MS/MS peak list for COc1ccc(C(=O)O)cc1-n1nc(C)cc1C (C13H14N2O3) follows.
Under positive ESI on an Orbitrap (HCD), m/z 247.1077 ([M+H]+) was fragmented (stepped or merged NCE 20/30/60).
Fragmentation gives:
42.0337/0.09
65.0383/0.07
68.0491/0.03
69.0332/0.03
82.0648/0.02
83.0726/0.07
84.0805/0.03
118.0649/0.02
121.0282/0.02
176.0706/0.02
201.1022/0.15
219.1128/0.07
229.0972/0.37
247.1076/1.00
